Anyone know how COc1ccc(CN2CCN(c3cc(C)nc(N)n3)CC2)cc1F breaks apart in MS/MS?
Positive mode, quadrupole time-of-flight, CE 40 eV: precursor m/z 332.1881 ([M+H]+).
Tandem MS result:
tall (over 30%): m/z 139.056
medium (5 to 30%): m/z 137.084 / 138.091 / 148.075 / 151.099 / 165.114 / 192.125 / 332.189
